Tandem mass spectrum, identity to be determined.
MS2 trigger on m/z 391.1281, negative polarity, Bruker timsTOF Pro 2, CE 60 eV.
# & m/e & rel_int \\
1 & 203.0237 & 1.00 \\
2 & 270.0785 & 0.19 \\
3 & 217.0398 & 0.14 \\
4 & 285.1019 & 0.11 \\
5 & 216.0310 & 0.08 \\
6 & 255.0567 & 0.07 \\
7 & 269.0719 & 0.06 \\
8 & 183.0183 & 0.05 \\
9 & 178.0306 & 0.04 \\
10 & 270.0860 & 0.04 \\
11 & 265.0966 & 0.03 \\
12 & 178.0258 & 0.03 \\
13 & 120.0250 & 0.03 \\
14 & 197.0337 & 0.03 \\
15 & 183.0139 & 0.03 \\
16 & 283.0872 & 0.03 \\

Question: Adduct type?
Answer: [M+HCOO]-
Question: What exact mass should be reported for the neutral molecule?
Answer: 346.1304
Question: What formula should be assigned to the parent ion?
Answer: C17H19F4N2O4-
Question: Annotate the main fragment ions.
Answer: 285.1019 C14H13F4N2-; 269.0719 C13H9F4N2-; 217.0398 C9H5F4N2-; 203.0237 C8H3F4N2-
Question: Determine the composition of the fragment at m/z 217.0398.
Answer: C9H5F4N2-
Question: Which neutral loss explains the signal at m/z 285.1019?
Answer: C3H6O4
Question: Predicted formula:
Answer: C16H18F4N2O2
Question: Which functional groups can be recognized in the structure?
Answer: alcohol; aniline nitrogen; nitrile; benzene ring; pyrrolidine; trifluoromethyl; aryl fluoride
Question: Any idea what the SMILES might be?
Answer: c1c(F)c(C(F)(F)F)cc(N2CC(C)(CO)C(C)(CO)C2)c1C#N
